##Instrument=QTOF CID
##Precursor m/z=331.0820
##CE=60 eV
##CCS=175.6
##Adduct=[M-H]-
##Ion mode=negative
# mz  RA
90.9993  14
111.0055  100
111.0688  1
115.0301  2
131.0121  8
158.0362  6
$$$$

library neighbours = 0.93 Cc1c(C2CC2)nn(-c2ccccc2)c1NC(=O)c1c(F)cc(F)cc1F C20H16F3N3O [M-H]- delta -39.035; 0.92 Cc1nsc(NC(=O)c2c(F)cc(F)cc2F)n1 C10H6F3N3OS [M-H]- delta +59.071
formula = C16H11F3N4O
rdbe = 12
smiles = c1c(F)c(F)cc(C(=O)Nc2cccc(-n3cnnc3C)c2)c1F
